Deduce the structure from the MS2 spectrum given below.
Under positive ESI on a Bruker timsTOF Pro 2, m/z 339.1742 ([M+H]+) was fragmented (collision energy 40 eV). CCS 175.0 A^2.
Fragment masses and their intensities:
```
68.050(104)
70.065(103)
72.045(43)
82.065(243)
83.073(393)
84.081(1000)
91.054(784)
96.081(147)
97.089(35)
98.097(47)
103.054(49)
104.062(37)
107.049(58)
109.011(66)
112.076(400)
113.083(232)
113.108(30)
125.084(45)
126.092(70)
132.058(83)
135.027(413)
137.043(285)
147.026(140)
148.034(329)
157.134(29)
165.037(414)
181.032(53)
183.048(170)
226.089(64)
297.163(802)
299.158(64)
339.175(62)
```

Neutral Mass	338.1664
Precursor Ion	C17H27N2O3S+
Fragments	297.163 C15H25N2O2S+; 165.037 C9H9OS+; 135.027 C8H7S+; 91.054 C7H7+; 84.081 C5H10N+
Neutral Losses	C2H2O (ketene) to 297.163
Diagnostic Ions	91.054 = benzyl/tropylium
Formula	C17H26N2O3S
Rdbe	6
Groups	amide, sulfonamide, benzene ring, pyrrolidine
Smiles	CC(=O)N1CCC(CN(C)S(=O)(=O)c2ccccc2C(C)C)C1
